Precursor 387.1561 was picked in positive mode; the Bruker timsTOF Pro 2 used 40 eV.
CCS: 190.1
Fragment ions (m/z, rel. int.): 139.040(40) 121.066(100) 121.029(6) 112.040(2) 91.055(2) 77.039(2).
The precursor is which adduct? [M+H]+
State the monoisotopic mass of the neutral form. 386.1478
Key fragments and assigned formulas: 139.040 C7H7O3+; 121.066 C8H9O+; 121.029 C7H5O2+
The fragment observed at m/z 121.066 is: C8H9O+
How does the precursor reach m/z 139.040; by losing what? C13H16N2O3
Which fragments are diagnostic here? 121.066 = methoxybenzyl, 91.055 = benzyl/tropylium, 77.039 = phenyl
Determine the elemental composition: C20H22N2O6
Which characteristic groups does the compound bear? carboxylic acid, amide, lactam, methoxy, benzene ring, furan
Give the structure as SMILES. COc1ccc(CN2CC(C(=O)NCc3cc(C(=O)O)c(C)o3)CC2=O)cc1
